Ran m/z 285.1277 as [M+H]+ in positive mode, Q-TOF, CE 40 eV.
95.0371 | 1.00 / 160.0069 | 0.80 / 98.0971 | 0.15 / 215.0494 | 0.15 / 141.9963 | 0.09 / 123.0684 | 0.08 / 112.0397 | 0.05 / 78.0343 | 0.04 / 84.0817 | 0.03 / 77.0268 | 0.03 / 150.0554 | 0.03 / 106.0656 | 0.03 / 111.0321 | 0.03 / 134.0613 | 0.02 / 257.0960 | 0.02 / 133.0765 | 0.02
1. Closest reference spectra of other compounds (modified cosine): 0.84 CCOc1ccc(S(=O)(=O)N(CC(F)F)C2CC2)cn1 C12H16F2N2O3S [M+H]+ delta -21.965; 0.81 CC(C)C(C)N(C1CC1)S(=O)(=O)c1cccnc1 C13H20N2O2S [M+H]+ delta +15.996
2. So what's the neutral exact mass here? 284.1195
3. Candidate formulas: C13H17F5O (+1.6 ppm), C13H20N2O3S (+3.4 ppm), C13H20F4S (-6.2 ppm), C7H21N6O2PS (+7.0 ppm); 30 CHNOPSFCl formulas within 10 ppm
4. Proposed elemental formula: C13H20N2O3S
5. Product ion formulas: 215.0494 C8H11N2O3S+, 160.0069 C5H6NO3S+, 141.9963 C5H4NO2S+, 98.0971 C6H12N+, 95.0371 C5H5NO+
6. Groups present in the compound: sulfonamide; pyridine
7. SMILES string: CCOc1ccc(S(=O)(=O)N(C(C)C)C2CC2)cn1
